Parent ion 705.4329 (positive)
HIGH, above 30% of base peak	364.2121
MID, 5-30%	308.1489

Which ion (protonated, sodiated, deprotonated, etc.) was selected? [2M+Na]+
MolecularFormula: C19H27N5O
Structural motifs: amide; piperidine; pyrazole
Structure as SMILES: CC(C)(C)n1nc(C2CC2)cc1C(=O)N1CCCC(n2cccn2)C1
Which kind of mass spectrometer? Bruker timsTOF Pro 2
Collision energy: 60 eV
Collision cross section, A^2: 267.6
